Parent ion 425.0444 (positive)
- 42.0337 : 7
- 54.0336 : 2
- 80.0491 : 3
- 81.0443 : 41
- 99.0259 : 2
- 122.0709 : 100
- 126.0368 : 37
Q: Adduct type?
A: [M]+
Q: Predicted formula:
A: C12H19N4O7P2S+
Q: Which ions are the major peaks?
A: 126.0368 C6H8NS+, 122.0709 C6H8N3+
Q: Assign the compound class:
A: Organoheterocyclic compounds > Diazines > Pyrimidines and pyrimidine derivatives
Q: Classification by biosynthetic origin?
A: Alkaloids / Nicotinic acid alkaloids / Pyridine alkaloids
Q: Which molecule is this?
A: thiamine diphosphate
Q: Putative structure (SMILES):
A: Cc1ncc(C[n+]2csc(CCOP(=O)(O)OP(=O)(O)O)c2C)c(N)n1
Q: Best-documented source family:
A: Enterobacteriaceae
Q: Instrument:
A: Orbitrap ID-X
Q: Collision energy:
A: 60% (normalized)
